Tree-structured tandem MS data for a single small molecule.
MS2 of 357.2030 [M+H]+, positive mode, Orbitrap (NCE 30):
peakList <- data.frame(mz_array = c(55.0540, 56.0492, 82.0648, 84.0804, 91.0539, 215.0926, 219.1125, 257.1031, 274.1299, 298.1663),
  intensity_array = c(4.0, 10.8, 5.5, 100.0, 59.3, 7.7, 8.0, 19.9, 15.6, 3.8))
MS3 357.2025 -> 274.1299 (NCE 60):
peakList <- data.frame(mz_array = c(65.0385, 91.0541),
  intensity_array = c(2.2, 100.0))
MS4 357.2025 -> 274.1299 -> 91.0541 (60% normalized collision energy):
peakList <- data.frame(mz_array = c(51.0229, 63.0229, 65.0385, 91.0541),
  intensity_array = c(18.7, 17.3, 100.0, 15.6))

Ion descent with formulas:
C18H25N6O2+ -(C5H9N)-> C13H16N5O2+ -(C6H9N5O2)-> C7H7+
1. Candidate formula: C18H24N6O2
2. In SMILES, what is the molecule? NC(=O)CCN(Cc1ccccc1)C(=O)c1cn(C2CCNCC2)nn1
